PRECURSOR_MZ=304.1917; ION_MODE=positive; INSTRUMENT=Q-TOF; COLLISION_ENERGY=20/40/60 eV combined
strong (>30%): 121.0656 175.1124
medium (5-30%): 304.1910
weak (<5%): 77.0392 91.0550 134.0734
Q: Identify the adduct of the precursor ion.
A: [M+H]+
Q: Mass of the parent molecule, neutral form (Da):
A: 303.1834
Q: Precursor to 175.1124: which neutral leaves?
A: C6H11NO2
Q: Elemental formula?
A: C18H25NO3
Q: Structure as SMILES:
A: COc1ccc(C2(C(=O)NCC3CCCO3)CCCC2)cc1
